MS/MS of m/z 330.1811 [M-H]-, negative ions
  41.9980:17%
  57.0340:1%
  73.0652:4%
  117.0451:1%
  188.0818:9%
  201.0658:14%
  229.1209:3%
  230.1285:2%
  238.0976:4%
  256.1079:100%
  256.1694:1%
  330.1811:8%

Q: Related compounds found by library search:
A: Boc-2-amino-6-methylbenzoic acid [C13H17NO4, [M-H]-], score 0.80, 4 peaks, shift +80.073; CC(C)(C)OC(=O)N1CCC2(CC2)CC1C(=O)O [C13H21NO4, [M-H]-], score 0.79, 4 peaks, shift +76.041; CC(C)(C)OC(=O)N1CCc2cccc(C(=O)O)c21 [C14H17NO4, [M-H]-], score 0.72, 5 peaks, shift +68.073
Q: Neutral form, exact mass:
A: 331.1896
Q: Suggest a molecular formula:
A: C18H25N3O3
Q: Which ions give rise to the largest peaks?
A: 256.1079 C14H14N3O2-, 238.0976 C14H12N3O-, 201.0658 C11H9N2O2-, 188.0818 C10H10N3O-, 73.0652 C4H9O-, 41.9980 CNO-
Q: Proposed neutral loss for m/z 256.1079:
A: C4H10O
Q: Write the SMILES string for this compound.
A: CC(C)(C)OC(=O)N1CC(Nc2ccccc2NC(=O)C2CC2)C1
Q: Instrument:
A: Orbitrap ID-X
Q: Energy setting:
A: NCE 20
